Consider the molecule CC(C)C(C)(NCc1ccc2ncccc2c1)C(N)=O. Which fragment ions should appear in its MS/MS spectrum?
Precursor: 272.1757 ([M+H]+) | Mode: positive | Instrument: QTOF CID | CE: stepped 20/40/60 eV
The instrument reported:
strong (>30%): 142.0663 [C10H8N+]
medium (5-30%): 115.0550 116.0512 141.0583 [C10H7N+] 227.1549 [C15H19N2+] 272.1765 [C16H22N3O+]
